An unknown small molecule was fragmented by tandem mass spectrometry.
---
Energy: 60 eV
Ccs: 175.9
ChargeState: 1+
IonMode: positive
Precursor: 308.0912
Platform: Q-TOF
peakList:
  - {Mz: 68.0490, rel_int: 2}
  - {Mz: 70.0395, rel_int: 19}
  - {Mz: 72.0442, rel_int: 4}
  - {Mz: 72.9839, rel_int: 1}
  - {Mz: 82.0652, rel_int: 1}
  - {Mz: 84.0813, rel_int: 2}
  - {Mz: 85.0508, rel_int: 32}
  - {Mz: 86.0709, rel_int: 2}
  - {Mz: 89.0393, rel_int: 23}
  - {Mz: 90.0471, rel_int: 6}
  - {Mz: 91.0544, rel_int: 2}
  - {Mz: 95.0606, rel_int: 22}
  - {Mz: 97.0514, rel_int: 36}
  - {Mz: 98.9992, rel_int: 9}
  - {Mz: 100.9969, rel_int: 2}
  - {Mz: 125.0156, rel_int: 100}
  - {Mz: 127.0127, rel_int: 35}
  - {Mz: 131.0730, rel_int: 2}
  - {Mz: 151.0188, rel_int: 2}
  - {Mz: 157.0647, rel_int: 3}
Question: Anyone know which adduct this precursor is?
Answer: [M+H]+
Question: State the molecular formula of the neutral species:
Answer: C13H14ClN5O2
Question: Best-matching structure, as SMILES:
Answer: c1nc(NC(=O)Cc2ccc(Cl)cc2)nn1CC(=O)NC
